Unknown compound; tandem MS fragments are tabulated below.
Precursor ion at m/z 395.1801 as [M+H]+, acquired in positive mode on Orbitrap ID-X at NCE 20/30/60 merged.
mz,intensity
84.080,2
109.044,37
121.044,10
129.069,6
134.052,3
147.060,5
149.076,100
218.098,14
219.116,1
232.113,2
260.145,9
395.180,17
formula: C20H27FN2O3S
smiles: O=C(N1CCC(N2CCS(=O)(=O)CC2)CC1)C1(c2cccc(F)c2)CCC1
